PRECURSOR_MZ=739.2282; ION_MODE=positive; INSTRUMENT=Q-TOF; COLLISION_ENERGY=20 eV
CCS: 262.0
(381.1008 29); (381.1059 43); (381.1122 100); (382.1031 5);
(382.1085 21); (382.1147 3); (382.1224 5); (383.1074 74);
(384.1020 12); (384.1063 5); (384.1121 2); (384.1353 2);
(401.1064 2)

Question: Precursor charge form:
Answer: [2M+Na]+
Question: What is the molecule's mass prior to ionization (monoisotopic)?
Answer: 358.1197
Question: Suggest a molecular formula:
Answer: C18H19ClN4O2
